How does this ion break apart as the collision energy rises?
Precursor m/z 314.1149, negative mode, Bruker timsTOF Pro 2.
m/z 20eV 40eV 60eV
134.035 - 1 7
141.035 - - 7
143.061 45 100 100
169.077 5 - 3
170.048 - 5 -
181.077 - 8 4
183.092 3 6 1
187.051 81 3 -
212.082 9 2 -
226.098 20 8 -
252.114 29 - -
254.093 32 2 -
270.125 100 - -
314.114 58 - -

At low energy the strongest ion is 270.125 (C15H16N3O2-), but at high energy 143.061 (C9H7N2-) outgrows it.
Question: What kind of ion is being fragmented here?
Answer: [M-H]-
Question: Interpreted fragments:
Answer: 270.125 C15H16N3O2-, 254.093 C14H12N3O2-, 252.114 C15H14N3O-, 226.098 C13H12N3O-, 143.061 C9H7N2-
Question: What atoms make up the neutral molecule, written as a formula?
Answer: C16H17N3O4
Question: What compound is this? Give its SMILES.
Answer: O=C(O)CC1CN(C(=O)c2cc(-c3ccccc3)[nH]n2)CCO1
Question: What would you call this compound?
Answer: 2-[4-(5-phenyl-1H-pyrazole-3-carbonyl)morpholin-2-yl]acetic acid
